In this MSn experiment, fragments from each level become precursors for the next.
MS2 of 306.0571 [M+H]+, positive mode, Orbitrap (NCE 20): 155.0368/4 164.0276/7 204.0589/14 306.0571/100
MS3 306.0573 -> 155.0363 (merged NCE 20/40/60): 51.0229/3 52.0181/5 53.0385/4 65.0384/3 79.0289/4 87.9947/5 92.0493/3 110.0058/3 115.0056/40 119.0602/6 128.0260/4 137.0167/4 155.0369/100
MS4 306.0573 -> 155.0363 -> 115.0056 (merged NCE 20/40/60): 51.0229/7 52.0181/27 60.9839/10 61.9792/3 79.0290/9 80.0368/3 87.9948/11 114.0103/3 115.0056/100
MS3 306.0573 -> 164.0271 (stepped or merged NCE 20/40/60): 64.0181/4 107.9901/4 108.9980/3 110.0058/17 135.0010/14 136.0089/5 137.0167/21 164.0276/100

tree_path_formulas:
C13H13ClN5S+ -(C6H5N3S)-> C7H8ClN2+ -(C3H4)-> C4H4ClN2+
C13H13ClN5S+ -(C6H7ClN2)-> C7H6N3S+
Q: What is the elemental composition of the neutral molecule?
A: C13H12ClN5S
Q: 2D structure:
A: Clc1cnn(CC2CN(c3ncnc4ccsc34)C2)c1
